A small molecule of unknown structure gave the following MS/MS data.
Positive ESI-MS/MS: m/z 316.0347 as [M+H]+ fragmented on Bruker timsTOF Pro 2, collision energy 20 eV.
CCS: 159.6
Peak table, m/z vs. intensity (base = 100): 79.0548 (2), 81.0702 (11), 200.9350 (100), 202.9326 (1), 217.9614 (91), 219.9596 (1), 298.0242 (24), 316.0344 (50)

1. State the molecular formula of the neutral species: C13H15BrFNO2
2. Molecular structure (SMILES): CC1(C)C(O)CC1NC(=O)c1cc(F)ccc1Br
3. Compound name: 2-bromo-5-fluoro-N-(3-hydroxy-2,2-dimethylcyclobutyl)benzamide
